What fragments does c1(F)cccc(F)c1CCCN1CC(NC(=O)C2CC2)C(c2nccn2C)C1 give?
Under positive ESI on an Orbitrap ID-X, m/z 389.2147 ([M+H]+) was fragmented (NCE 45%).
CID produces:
mass/charge	Height
222.110	32
218.130	28
206.129	75
150.103	21
135.092	46
121.076	1000
109.076	50
83.060	52
44.049	35
